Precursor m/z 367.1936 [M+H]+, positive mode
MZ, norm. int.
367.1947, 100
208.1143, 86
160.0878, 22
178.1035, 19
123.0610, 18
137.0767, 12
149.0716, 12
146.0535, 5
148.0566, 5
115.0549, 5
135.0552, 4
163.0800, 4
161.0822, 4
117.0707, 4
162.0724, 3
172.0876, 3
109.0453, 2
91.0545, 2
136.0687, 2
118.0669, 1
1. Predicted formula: C21H23FN4O
2. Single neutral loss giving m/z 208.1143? C9H9N3
3. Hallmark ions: 109.0453 = fluorobenzyl
4. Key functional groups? tertiary amine, benzene ring, morpholine, aryl fluoride
5. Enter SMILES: Cc1cc(C2CN(Cc3nnc(-c4ccccc4)n3C)CCO2)ccc1F
6. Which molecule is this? 2-(4-fluoro-3-methylphenyl)-4-[(4-methyl-5-phenyl-4H-1,2,4-triazol-3-yl)methyl]morpholine
7. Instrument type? Bruker timsTOF Pro 2
8. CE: 20/40/60 eV combined
9. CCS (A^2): 195.3
